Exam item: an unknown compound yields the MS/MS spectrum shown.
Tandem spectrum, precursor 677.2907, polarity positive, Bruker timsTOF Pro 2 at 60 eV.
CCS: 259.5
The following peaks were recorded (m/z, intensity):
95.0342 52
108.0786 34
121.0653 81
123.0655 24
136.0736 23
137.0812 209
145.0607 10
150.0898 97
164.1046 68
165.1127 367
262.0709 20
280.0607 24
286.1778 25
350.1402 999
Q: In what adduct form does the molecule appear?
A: [2M+Na]+
Q: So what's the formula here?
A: C16H25NO4S
Q: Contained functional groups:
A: amide; methoxy; benzene ring
Q: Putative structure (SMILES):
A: CCC(C)(C)NC(=O)C(C)S(=O)(=O)Cc1cccc(OC)c1
